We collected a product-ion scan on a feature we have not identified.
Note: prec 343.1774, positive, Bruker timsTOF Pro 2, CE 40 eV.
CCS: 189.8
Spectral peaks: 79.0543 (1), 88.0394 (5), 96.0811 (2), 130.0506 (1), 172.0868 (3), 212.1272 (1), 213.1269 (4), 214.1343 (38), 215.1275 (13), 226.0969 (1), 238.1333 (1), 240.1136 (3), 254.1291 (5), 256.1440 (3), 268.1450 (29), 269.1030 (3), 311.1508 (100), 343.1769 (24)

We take [M+H]+, so the intact neutral weighs 343.1774 - 1.0073 = 342.1701 Da.
Against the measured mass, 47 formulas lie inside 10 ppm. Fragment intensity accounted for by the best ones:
C9H24FN8O3P +2.4 ppm, 99%
C18H22N4O3 +2.7 ppm, 100%
C12H23N8O2P +5.7 ppm, 100%
C11H19FN10O2 +7.2 ppm, 100%
Rather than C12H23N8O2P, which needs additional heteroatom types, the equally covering C18H22N4O3 is selected (+2.7 ppm, RDBE 10).
The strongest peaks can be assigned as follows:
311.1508 C17H19N4O2+, loss of methanol (CH4O)
269.1030 C14H13N4O2+, loss of C4H10O
268.1450 C16H18N3O+, loss of C2H5NO2
254.1291 C15H16N3O+, loss of C3H7NO2
215.1275 C12H15N4+, loss of C6H8O3
214.1343 C13H16N3+, loss of C5H7NO3
88.0394 C3H6NO2+, loss of C15H17N3O
The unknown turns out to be methyl N-{2-[(4-{5H,6H,7H,8H-imidazo[1,5-a]pyridin-3-yl}phenyl)carbamoyl]ethyl}carbamate; its formula is C18H22N4O3 and its SMILES is COC(=O)NCCC(=O)Nc1ccc(-c2ncc3n2CCCC3)cc1.
